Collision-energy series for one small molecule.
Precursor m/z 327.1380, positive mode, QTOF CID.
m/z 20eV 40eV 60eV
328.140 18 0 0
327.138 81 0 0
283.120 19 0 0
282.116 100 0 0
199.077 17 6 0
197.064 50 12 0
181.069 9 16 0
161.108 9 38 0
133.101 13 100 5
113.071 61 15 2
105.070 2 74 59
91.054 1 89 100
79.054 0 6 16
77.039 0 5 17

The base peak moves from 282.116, C14H20NO3S+, at the lowest energy to 91.054, C7H7+, at the highest.
- What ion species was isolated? [M+H]+
- Which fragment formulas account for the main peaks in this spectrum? 282.116 C14H20NO3S+; 197.064 C10H13O2S+; 181.069 C10H13OS+; 133.101 C10H13+; 113.071 C5H9N2O+; 105.070 C8H9+; 91.054 C7H7+; 79.054 C6H7+
- Which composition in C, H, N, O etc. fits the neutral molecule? C15H22N2O4S
- SMILES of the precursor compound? CCC(C)c1ccc(S(=O)(=O)N2CCC(O)(C(N)=O)C2)cc1
- Putative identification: 1-[4-(butan-2-yl)benzenesulfonyl]-3-hydroxypyrrolidine-3-carboxamide
